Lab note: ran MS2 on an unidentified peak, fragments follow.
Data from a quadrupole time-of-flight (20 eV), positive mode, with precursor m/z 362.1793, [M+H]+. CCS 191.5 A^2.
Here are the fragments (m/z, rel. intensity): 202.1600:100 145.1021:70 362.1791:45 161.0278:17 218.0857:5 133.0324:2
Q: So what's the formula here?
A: C20H27NO3S
Q: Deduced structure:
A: Cc1ccccc1C1CC(N(C(=O)CC2CCS(=O)(=O)C2)C2CC2)C1
